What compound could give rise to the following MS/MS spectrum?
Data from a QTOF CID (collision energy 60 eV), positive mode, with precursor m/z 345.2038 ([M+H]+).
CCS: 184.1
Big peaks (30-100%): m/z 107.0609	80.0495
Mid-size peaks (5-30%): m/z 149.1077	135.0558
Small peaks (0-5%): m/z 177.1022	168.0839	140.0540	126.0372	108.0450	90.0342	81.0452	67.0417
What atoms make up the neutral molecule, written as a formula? C17H24N6O2. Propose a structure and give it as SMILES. c1(C2CC2)c(C(=O)N2CCCC(c3nc(=O)[nH][nH]3)C2)cnn1CCC.
